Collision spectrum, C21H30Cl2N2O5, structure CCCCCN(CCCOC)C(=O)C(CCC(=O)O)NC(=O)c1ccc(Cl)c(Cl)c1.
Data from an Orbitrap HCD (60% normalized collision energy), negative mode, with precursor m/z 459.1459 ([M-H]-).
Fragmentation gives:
above 30% of base peak | 144.9615 [C6H3Cl2-] 183.9722 [C8H4Cl2N-] 188.9511 227.9617 [C9H4Cl2NO2-]
5-30% | 41.9983 [CNO-] 71.0136 [C3H3O2-] 198.9592 [C8H3Cl2NO-] 237.9824 [C11H6Cl2NO-]
below 5% | 67.0187 [C4H3O-] 82.0297 [C4H4NO-] 154.0058 [C7H5ClNO-] 169.0980 [C8H13N2O2-] 186.9720 [C8H5Cl2O-] 199.9669 [C8H4Cl2NO-] 209.9874 [C10H6Cl2N-] 212.0034 [C10H8Cl2N-] 227.9993 [C10H8Cl2NO-] 255.9925 [C11H8Cl2NO2-]
